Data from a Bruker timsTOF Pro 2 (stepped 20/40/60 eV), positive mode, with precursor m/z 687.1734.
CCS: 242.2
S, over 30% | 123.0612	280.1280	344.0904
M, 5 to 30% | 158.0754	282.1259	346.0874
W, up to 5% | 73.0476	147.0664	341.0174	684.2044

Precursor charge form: [2M+H]+
Suggest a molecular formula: C14H18FN3O2S2
Hydrogen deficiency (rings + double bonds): 7
Identify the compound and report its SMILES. n1nc(C(C)(C)C)sc1NS(=O)(=O)Cc1ccc(C)c(F)c1
So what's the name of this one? N-(5-tert-butyl-1,3,4-thiadiazol-2-yl)-1-(3-fluoro-4-methylphenyl)methanesulfonamide
